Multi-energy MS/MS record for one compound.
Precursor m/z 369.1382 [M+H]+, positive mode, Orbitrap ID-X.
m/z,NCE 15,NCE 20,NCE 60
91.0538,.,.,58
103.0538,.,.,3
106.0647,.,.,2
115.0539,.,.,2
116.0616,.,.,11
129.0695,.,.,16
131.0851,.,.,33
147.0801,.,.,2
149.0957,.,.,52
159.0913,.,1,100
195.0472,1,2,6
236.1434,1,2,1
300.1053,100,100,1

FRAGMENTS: 300.1053 C17H18NO2S+, 131.0851 C10H11+, 129.0695 C10H9+, 116.0616 C9H8+, 91.0538 C7H7+
FORMULA: C19H20N4O2S
SMILES: c1cc(NS(=O)(=O)c2ccc3c(c2)CCCC3)ccc1Cn1cncn1
NAME: N-{4-[(1H-1,2,4-TRIAZOL-1-YL)METHYL]PHENYL}-5,6,7,8-TETRAHYDRONAPHTHALENE-2-SULFONAMIDE
